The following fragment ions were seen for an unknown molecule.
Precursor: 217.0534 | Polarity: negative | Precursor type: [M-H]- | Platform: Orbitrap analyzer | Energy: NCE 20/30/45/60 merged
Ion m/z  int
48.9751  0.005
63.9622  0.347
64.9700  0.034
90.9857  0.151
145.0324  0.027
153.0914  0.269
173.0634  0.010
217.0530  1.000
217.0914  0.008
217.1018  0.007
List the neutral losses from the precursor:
O2S (sulfur dioxide) to 153.0914
What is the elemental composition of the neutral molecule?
C9H14O4S
Identify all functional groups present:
carboxylic acid
Identify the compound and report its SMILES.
CC1(C(=O)O)CC2CCC(C1)S2(=O)=O
